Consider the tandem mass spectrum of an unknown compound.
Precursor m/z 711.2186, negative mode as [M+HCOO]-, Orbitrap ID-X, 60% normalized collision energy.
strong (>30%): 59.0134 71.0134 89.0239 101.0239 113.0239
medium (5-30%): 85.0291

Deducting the [M+HCOO]- adduct from the precursor gives 711.2186 - 44.9982 = 666.2204 Da.
The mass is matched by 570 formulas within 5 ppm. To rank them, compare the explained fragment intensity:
C38H32F6O4 -0.1 ppm, 100%
C21H34N10O15 -0.2 ppm, 100%
C24H42O21 -2.2 ppm, 100%
Tie-break: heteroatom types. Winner C24H42O21 (-2.2 ppm, RDBE 4); runner-up C38H32F6O4 needs more element kinds.
Here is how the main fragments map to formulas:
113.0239 C5H5O3-, loss of C20H38O20; hexuronic-acid or hexose ring fragment
101.0239 C4H5O3-, loss of C21H38O20
89.0239 C3H5O3-, loss of C22H38O20
71.0134 C3H3O2-, loss of C22H40O21
59.0134 C2H3O2-, loss of C23H40O21; acetate or sugar cross-ring ion
Primary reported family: Asteraceae
Result: Nystose | C24H42O21 | OCC1OC(OC2(COC3(COC4(CO)OC(CO)C(O)C4O)OC(CO)C(O)C3O)OC(CO)C(O)C2O)C(O)C(O)C1O
FYI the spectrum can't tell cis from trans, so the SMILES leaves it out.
